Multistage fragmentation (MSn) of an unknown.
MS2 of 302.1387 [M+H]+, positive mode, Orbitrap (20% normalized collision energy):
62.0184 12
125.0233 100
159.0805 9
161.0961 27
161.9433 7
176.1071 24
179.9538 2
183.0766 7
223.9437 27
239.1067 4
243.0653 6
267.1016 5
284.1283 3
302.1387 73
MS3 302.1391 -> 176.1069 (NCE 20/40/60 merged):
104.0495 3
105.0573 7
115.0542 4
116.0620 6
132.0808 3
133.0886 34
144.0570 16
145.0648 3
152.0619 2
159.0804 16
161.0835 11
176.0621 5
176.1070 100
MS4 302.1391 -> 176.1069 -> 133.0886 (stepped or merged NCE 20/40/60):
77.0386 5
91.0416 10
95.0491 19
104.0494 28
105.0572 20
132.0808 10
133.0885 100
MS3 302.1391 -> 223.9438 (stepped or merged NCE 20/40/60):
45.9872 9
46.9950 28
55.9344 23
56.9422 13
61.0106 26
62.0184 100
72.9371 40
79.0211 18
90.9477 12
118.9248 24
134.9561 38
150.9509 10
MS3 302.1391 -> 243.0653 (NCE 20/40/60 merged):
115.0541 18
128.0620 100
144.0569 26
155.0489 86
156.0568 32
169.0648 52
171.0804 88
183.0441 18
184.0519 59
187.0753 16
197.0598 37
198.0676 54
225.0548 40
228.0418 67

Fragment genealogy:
C17H20NO4+ -(C6H6O3)-> C11H14NO+ -(C2H3O)-> C9H11N+
C17H20NO4+ -(C3H9N)-> C14H11O4+
FORMULA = C17H19NO4
SMILES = COc1cccc(C2CCCN2Cc2cc(C(=O)O)co2)c1
